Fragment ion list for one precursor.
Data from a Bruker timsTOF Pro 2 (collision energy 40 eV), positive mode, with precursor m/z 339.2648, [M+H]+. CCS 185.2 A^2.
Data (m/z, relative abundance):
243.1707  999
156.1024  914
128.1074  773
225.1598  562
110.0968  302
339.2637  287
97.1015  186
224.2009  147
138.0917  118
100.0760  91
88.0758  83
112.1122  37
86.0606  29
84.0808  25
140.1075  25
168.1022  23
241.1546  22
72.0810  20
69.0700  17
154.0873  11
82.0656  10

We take [M+H]+, so the intact neutral weighs 339.2648 - 1.0073 = 338.2575 Da.
Q: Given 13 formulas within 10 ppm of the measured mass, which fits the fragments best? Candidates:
C19H34N2O3 +1.7 ppm, 100%
C17H36F2N2S +2.4 ppm, 30%
C13H35N6O2P +4.8 ppm, 68%
C15H30N8O +9.7 ppm, 55%
Fragment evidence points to C19H34N2O3; deviation +1.7 ppm, 4 rings plus double bonds.
Sub-formulas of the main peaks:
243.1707 C12H23N2O3+, loss of C7H12
225.1598 C12H21N2O2+, loss of C7H14O
224.2009 C14H26NO+, loss of C5H9NO2
156.1024 C8H14NO2+, loss of C11H21NO
128.1074 C7H14NO+, loss of C12H21NO2
110.0968 C7H12N+, loss of C12H23NO3
97.1015 C7H13+, loss of C12H22N2O3
Fragment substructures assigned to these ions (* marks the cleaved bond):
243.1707 *OCCN1CCCC(C(=O)N2CCOCC2)C1
225.1598 *CCN1CCCC(C(=O)N2CCOCC2)C1
224.2009 *C1CCCN(CCOC2CCCCC2C)C1
128.1074 *OCCN1CCCC(*)C1
Confirmed: CC1CCCCC1OCCN1CCCC(C(=O)N2CCOCC2)C1 (C19H34N2O3).
Can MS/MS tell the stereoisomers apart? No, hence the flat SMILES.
